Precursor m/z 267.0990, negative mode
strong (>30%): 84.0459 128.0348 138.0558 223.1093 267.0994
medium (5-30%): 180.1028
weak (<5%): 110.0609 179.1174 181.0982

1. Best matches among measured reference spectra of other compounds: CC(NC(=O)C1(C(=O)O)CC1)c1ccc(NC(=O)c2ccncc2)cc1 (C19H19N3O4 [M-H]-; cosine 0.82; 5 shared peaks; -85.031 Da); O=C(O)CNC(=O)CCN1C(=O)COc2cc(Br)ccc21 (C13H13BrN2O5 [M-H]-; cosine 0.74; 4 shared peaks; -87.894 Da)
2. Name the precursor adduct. [M-H]-
3. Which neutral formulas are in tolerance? C18H14F2 (-0.3 ppm), C12H16N2O5 (+1.3 ppm), C11H17N4O2P (-9.8 ppm); 22 CHNOPSFCl formulas within 10 ppm
4. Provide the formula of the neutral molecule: C12H16N2O5
5. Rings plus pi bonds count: 6
6. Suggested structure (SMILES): O=C(O)C1(C(=O)NC2CC(=O)N(C(C)C)C2=O)CC1
7. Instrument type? Bruker timsTOF Pro 2
8. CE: 20 eV
9. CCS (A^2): 165.2
